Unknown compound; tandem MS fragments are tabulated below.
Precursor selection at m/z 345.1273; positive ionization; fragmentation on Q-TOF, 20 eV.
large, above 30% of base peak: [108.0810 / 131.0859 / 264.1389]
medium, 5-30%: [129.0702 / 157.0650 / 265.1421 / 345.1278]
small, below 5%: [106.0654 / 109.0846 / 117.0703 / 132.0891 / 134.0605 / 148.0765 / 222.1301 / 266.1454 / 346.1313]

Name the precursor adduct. [M+H]+. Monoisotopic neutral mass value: 344.1195. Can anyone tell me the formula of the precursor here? C18H21N2O3S+. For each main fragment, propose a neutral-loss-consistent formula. 264.1389 C18H18NO+; 131.0859 C10H11+; 108.0810 C7H10N+. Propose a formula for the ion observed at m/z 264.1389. C18H18NO+. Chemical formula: C18H20N2O3S. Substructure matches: amide, sulfonamide, benzene ring. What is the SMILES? NS(=O)(=O)Cc1cccc(NC(=O)CC2CCc3ccccc32)c1. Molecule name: 2-(2,3-dihydro-1H-inden-1-yl)-N-[3-(sulfamoylmethyl)phenyl]acetamide.
